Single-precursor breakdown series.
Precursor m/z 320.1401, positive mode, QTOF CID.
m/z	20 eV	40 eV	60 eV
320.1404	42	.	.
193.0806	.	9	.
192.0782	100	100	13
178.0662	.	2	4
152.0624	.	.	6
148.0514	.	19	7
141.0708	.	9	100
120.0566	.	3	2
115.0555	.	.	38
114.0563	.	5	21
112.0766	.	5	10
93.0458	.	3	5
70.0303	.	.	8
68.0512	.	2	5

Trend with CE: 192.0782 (C9H10N3O2+) dominant early, 141.0708 (C11H9+) dominant late.
Which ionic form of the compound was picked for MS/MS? [M+H]+. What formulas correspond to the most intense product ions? 192.0782 C9H10N3O2+; 148.0514 C7H6N3O+; 141.0708 C11H9+. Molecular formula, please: C19H17N3O2. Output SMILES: N#Cc1nc(Cc2cccc3ccccc23)oc1N1CCOCC1. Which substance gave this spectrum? 5-(morpholin-4-yl)-2-[(naphthalen-1-yl)methyl]-1,3-oxazole-4-carbonitrile.
